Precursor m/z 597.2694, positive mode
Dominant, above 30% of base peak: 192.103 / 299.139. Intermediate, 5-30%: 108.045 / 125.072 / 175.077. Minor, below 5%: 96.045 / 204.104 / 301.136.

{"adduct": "[2M+H]+", "neutral_mass": "298.1317", "formula": "C17H18N2O3", "fragments": "299.139 C17H19N2O3+, 192.103 C11H14NO2+, 175.077 C11H11O2+, 125.072 C6H9N2O+, 108.045 C6H6NO+, 96.045 C5H6NO+", "smiles": "O=C(NCc1ccc(O)nc1)c1ccc2c(c1O)CCCC2", "instrument": "Bruker timsTOF Pro 2", "collision_energy": "20/40/60 eV combined", "ccs": "254.4"}
